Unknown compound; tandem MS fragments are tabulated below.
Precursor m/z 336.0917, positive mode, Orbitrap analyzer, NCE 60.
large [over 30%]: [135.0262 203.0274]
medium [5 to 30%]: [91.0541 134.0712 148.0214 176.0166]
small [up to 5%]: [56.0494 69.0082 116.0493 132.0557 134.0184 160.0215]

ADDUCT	[M+H]+
NEUTRAL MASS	335.0841
PRECURSOR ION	C17H14N5OS+
FRAGMENTS	203.0274 C10H7N2OS+, 134.0712 C7H8N3+
FORMULA	C17H13N5OS
RDBE	14
GROUPS	amide; benzene ring; imidazole; thiazole
SMILES	Cc1cn2nc(C(=O)Nc3nc(-c4ccccc4)cs3)ccc2n1
